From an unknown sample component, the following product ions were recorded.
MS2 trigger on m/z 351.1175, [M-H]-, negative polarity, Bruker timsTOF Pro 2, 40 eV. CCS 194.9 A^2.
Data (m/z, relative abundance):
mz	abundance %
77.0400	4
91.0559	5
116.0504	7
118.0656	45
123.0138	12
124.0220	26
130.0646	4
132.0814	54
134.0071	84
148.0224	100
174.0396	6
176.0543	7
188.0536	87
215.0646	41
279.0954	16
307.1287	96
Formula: C20H20N2O2S. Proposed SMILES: O=C(O)c1ccccc1CN1CCC(c2nc3ccccc3s2)CC1.
